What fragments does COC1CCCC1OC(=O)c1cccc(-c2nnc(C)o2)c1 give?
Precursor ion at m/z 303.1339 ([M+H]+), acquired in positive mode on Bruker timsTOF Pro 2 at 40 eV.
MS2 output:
| m/z | rel. int. |
|---|---|
| 65.039 | 8 |
| 67.054 | 34 |
| 90.034 | 7 |
| 99.081 | 15 |
| 118.029 | 8 |
| 121.029 | 21 |
| 149.024 | 100 |
| 159.056 | 11 |
| 162.056 | 80 |
| 163.051 | 51 |
| 187.051 | 21 |
| 205.061 | 97 |
